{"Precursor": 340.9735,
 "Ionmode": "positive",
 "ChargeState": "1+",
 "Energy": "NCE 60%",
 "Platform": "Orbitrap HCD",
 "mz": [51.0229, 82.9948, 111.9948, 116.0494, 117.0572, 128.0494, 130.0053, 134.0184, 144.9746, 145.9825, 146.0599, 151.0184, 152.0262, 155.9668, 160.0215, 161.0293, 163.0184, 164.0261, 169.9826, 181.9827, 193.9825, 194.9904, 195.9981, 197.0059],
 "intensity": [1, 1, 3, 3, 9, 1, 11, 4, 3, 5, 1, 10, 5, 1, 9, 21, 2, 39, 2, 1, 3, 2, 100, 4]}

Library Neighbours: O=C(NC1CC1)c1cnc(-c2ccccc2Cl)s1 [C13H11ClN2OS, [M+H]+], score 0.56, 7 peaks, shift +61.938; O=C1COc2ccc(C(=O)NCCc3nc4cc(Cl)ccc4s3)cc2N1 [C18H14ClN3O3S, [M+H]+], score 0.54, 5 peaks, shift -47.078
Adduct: [M+H]+
Formula: C14H10Cl2N2S2
Fragments: 195.9981 C9H7ClNS+; 161.0293 C9H7NS+; 160.0215 C9H6NS+
Groups: thioether, pyridine, aryl chloride, alkyne
Smiles: Clc1ccc(SCC#CCSc2ccc(Cl)cn2)nc1
